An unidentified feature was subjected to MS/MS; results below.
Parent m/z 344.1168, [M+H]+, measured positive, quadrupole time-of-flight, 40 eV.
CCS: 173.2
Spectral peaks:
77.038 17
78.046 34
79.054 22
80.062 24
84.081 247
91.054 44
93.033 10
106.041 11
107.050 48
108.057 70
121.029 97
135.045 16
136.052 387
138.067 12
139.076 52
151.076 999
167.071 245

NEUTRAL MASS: 343.1090
FRAGMENTS: 151.076 C9H11O2+; 139.076 C8H11O2+; 136.052 C8H8O2+; 108.057 C7H8O+; 84.081 C5H10N+
FORMULA: C15H21NO6S
SMILES: S(=O)(=O)(c1cc(OC)c(OC)cc1C)N1CCCCC1C(=O)O
